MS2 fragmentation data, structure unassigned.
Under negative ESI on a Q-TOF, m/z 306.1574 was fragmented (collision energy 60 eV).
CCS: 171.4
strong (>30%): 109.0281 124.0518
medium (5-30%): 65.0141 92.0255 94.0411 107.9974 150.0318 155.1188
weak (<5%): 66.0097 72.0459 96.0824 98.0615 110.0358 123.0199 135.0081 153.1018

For [M-H]- the neutral molecule weighs 306.1574 + 1.0073 = 307.1647.
10 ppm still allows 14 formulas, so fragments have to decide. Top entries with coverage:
C14H21N5O3 +0.8 ppm, 100%
C9H22ClN9O +3.6 ppm, 94%
C12H18FN9 -7.3 ppm, 93%
C12H20F3N5O +8.7 ppm, 98%
In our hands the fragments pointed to C14H21N5O3: +0.8 ppm, RDBE 7.
Given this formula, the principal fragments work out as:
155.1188 C8H15N2O-, loss of C6H5N3O2
150.0318 C6H4N3O2-, loss of C8H16N2O
124.0518 C5H6N3O-, loss of C9H14N2O2
94.0411 C4H4N3-, loss of C10H16N2O3
92.0255 C4H2N3-, loss of C10H18N2O3
72.0459 C3H6NO-, loss of C11H14N4O2
65.0141 C3HN2-, loss of C11H19N3O3
Record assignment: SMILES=CNC(=O)CC1CCN(C(=O)Nc2ccnc(OC)n2)CC1; formula=C14H21N5O3
